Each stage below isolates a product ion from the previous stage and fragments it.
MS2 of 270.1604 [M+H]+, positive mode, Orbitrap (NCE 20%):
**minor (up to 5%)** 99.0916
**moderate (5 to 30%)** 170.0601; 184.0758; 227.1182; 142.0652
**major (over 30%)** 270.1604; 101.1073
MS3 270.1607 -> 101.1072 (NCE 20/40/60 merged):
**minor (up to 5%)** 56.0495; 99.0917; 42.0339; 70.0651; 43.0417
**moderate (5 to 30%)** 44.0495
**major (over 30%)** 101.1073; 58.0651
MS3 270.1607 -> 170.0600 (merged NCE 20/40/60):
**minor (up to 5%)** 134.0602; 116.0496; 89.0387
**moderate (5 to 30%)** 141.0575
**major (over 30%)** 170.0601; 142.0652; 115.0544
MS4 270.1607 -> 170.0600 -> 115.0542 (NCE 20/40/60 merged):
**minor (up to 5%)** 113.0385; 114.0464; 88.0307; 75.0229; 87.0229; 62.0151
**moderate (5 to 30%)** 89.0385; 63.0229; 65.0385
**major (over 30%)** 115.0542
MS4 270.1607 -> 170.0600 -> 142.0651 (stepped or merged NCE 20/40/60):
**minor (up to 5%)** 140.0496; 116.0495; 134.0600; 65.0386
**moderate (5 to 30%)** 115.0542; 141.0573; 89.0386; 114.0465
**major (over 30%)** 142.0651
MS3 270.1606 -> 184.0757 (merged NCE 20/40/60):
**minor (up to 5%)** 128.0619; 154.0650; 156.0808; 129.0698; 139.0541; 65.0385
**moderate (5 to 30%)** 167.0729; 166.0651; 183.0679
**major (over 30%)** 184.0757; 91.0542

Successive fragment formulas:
C16H20N3O+ -(C11H7NO)-> C5H13N2+
C16H20N3O+ -(C5H12N2)-> C11H8NO+ -(C2HNO)-> C9H7+
C16H20N3O+ -(C5H12N2)-> C11H8NO+ -(CO)-> C10H8N+
C16H20N3O+ -(C4H10N2)-> C12H10NO+
{"formula": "C16H19N3O", "smiles": "c1cc(CC(=O)N2CCN(C)CC2)c2cccnc2c1"}
